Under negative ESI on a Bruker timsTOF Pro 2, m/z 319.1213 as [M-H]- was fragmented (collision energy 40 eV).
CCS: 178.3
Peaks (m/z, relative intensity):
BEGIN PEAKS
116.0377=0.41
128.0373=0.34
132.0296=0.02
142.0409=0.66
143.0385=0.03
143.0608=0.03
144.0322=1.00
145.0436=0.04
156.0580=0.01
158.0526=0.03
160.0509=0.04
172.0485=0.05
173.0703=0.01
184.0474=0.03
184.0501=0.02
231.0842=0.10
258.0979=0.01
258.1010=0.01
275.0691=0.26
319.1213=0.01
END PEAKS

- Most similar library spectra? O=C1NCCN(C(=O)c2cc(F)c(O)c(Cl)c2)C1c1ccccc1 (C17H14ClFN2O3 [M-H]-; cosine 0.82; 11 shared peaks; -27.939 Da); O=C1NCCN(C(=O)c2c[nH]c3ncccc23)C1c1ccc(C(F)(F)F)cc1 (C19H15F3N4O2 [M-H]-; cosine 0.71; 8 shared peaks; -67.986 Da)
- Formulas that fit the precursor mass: C11H22F2O8 (+0.9 ppm), C18H16N4O2 (+3.9 ppm), C10H23F3N4S2 (-9.5 ppm); 50 CHNOPSFCl formulas within 10 ppm
- What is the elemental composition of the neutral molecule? C18H16N4O2
- Ion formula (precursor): C18H15N4O2-
- Assign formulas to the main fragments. 275.0691 C16H9N3O2-, 160.0509 C8H6N3O-, 144.0322 C8H4N2O-, 142.0409 C8H4N3-, 128.0373 C8H4N2-, 116.0377 C7H4N2-
- Structure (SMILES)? O=C1NCCN(C(=O)c2c[nH]c3ncccc23)C1c1ccccc1
